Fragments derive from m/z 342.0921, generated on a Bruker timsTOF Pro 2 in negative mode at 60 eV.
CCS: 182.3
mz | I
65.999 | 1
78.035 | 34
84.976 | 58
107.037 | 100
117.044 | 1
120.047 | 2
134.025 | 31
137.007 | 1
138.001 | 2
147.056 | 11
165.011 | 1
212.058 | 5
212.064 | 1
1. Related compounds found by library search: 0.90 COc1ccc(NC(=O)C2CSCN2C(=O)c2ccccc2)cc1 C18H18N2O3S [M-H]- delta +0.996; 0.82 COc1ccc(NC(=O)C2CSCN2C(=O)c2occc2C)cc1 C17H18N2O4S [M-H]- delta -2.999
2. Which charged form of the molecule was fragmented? [M-H]-
3. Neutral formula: C17H17N3O3S
4. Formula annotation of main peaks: 212.058 C12H8N2O2-; 147.056 C8H7N2O-; 134.025 C7H4NO2-; 107.037 C6H5NO-; 84.976 C3HOS-; 78.035 C5H4N-
5. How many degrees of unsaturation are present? 11
6. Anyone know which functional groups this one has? amide, methoxy, thioether, benzene ring, pyridine
7. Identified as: N-(4-methoxyphenyl)-3-(pyridine-4-carbonyl)-1,3-thiazolidine-4-carboxamide
8. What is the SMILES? COc1ccc(NC(=O)C2CSCN2C(=O)c2ccncc2)cc1
